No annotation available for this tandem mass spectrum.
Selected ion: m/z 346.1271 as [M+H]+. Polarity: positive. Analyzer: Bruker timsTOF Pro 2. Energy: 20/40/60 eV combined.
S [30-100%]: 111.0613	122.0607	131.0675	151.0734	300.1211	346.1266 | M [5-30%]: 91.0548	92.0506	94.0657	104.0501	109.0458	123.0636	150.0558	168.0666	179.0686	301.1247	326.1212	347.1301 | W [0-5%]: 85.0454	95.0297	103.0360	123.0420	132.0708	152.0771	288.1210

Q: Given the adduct [M+H]+, what is the neutral mass? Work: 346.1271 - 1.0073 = 345.1198 Da.
Formula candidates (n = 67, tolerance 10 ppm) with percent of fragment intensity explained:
C11H16FN7O5 +0.4 ppm, 97%
C9H18F3N7O2S +1.0 ppm, 92%
C16H18F3NO4 +3.0 ppm, 95%
C14H15F4N5O -4.2 ppm, 90%
C10H19F3N5O3P +6.0 ppm, 92%
Same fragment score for C16H18F3NO4 and C11H16FN7O5; reported formula C16H18F3NO4 (error +3.0 ppm, RDBE 7).
Assigned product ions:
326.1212 C16H18F2NO4+, loss of hydrogen fluoride (FH)
300.1211 C15H17F3NO2+, loss of formic acid (or H2O + CO) (CH2O2)
288.1210 C14H17F3NO2+, loss of C2H2O2
179.0686 C8H10F3O+, loss of C8H9NO3
151.0734 C7H10F3+, loss of C9H9NO4
131.0675 C7H9F2+, loss of C9H10FNO4
103.0360 C5H5F2+, loss of C11H14FNO4
94.0657 C6H8N+, loss of C10H11F3O4
91.0548 C7H7+, loss of C9H12F3NO4
Portions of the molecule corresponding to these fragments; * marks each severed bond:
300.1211 *COc1cccc(NC(=O)C2CCCCC2C(F)(F)F)c1
288.1210 *Oc1cccc(NC(=O)C2CCCCC2C(F)(F)F)c1
179.0686 *C(=O)C1CCCCC1C(F)(F)F
151.0734 *C1CCCCC1C(F)(F)F
It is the C16H18F3NO4 compound drawn as O=C(O)COc1cccc(NC(=O)C2CCCCC2C(F)(F)F)c1.
